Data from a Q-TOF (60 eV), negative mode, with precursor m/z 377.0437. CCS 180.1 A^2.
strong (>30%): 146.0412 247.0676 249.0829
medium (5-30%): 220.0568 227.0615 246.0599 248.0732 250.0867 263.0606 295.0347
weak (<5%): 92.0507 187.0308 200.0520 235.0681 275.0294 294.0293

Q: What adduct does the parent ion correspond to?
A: [M-H]-
Q: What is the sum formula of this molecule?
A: C17H15FN2O3S2
Q: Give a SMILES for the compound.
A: CS(=O)Cc1ccccc1NS(=O)(=O)c1ccc(F)c2ncccc12
